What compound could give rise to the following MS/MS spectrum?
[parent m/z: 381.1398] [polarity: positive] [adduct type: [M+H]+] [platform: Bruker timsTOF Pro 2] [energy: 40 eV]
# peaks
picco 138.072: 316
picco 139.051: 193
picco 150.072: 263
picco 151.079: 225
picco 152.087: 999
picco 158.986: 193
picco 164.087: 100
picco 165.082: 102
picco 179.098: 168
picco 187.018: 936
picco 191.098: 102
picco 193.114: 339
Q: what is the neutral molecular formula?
C17H21FN4O3S
Name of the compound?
1-(2-fluorophenyl)-2-methyl-4-{5H,6H,7H-pyrazolo[3,2-b][1,3]oxazine-3-sulfonyl}piperazine
Give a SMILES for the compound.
CC1CN(S(=O)(=O)c2cnn3c2OCCC3)CCN1c1ccccc1F
